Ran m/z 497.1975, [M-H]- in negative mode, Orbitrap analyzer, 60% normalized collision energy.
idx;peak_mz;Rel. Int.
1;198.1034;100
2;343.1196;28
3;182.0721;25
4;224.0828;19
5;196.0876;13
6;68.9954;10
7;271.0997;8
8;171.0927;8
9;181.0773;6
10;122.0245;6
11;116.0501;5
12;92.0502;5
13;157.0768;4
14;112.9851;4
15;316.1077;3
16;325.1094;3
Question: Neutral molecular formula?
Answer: C32H26N4O2
Question: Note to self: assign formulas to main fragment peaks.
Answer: 343.1196 C20H15N4O2-, 224.0828 C13H10N3O-, 198.1034 C12H12N3-, 196.0876 C12H10N3-, 182.0721 C11H8N3-
Question: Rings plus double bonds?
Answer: 22
Question: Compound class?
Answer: Benzenoids > Benzene and substituted derivatives > Anilides
Question: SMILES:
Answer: Cc1nc2c([nH]1)CCN(C(=O)c1ccc(NC(=O)c3ccccc3-c3ccccc3)cc1)c1ccccc1-2
Question: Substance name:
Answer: Conivaptan
